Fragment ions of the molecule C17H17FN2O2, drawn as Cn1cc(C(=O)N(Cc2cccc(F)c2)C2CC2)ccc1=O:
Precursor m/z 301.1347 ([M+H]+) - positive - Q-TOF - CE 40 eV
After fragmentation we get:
109.051:100[C6H7NO+] 136.076:11 138.056:19[C7H8NO2+] 163.051:9[C8H7N2O2+] 164.059:15[C8H8N2O2+] 164.071:14 177.066:82[C9H9N2O2+] 191.083:12[C10H11N2O2+]
CCS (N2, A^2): 174.3
